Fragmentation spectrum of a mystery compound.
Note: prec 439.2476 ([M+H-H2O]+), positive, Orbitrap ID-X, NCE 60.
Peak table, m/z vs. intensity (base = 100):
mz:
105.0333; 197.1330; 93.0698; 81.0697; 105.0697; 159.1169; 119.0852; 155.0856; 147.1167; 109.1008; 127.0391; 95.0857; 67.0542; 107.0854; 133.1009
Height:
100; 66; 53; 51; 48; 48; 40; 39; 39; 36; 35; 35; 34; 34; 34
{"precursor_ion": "C27H35O5+", "formula": "C27H36O6", "np_class": "Terpenoids / Diterpenoids", "smiles": "C(=O)(O)C1(C)CCCC2(C)C(CCC(C)=CCO)C(=C)C(O)C(OC(=O)c3ccccc3)C12", "reported_from": "Scoparia dulcis"}
